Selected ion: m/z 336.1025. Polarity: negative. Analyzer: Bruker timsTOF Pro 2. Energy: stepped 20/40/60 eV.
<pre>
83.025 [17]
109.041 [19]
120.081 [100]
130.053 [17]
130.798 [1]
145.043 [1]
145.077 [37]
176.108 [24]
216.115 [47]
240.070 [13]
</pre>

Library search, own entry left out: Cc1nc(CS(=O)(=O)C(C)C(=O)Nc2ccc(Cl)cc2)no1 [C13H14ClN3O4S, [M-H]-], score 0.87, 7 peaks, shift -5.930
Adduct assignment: [M-H]-
What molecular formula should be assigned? C15H19N3O4S
Fragment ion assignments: 176.108 C11H14NO-, 120.081 C8H10N-, 83.025 C3H3N2O-
Substructures: amide; sulfone; benzene ring
Tentative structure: Cc1nc(CS(=O)(=O)C(C)C(=O)Nc2ccc(CC)cc2)no1
